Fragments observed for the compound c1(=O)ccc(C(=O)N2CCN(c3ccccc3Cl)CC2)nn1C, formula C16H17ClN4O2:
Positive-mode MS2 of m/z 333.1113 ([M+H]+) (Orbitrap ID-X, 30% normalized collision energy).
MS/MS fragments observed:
137.0343[26] C6H5N2O2+;
139.0500[9] C6H7N2O2+;
154.0415[5] C8H9ClN+;
155.0448[49];
180.0766[23] C8H10N3O2+;
193.0524[5] C10H10ClN2+;
195.0681[8] C10H12ClN2+;
206.0922[58] C10H12N3O2+;
223.0629[3] C11H12ClN2O+;
248.0584[3];
260.0579[3];
274.0740[3];
290.0689[100] C14H13ClN3O2+;
333.1107[45] C16H18ClN4O2+
